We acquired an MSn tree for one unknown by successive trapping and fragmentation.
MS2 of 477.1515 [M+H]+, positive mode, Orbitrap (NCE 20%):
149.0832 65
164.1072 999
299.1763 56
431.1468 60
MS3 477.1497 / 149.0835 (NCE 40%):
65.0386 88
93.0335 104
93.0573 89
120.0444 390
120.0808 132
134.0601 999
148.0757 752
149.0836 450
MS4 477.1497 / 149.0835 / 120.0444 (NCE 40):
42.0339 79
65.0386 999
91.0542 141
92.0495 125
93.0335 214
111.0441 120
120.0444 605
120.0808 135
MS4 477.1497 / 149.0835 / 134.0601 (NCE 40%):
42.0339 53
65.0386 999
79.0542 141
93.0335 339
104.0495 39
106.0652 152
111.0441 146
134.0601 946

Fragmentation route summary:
C22H25N2O10+, minus C13H14NO9 gives C9H11NO+, minus C2H5 gives C7H6NO+
C22H25N2O10+, minus C13H14NO9 gives C9H11NO+, minus CH3 gives C8H8NO+
Q: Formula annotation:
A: C22H24N2O10
Q: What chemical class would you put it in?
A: Organic acids and derivatives > Carboxylic acids and derivatives > Tetracarboxylic acids and derivatives
Q: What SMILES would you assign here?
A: O=C(O)CN(CC(=O)O)c1ccccc1OCCOc1ccccc1N(CC(=O)O)CC(=O)O
Q: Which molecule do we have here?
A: BAPTA
